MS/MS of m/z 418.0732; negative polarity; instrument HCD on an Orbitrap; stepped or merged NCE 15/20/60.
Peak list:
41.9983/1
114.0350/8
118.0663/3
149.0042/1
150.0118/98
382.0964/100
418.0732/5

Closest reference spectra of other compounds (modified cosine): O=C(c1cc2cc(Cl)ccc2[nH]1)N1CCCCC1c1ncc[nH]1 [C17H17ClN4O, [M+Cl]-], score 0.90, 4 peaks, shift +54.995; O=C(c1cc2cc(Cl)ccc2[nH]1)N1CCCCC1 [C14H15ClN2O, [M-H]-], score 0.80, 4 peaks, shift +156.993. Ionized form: [M+Cl]-. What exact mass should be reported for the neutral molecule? 383.1037. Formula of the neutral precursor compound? C20H18ClN3O3. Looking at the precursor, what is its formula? C20H18Cl2N3O3-. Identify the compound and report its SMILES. CC(NC(=O)c1cc2cc(Cl)ccc2[nH]1)c1cccc(N2CCOC2=O)c1.
